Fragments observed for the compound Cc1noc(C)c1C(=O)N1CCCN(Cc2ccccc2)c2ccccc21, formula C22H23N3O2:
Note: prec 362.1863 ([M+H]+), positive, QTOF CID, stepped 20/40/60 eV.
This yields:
91.0550 ... 100 "C7H7+", 362.1873 ... 100 "C22H24N3O2+", 124.0400 ... 63 "C6H6NO2+", 238.1472 ... 50 "C16H18N2+", 147.0925 ... 24 "C9H11N2+", 82.0296 ... 24 "C4H4NO+", 237.1394 ... 21 "C16H17N2+", 271.1324 ... 17 "C15H17N3O2+", 209.1083 ... 17 "C14H13N2+", 265.1344 ... 14 "C17H17N2O+", 237.1030 ... 8 "C15H13N2O+", 119.0613 ... 6 "C7H7N2+", 132.0694 ... 6 "C8H8N2+", 175.0873 ... 5 "C10H11N2O+", 130.0656 ... 5 "C9H8N+", 220.1125 ... 3 "C16H14N+"
CCS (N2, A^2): 181.0
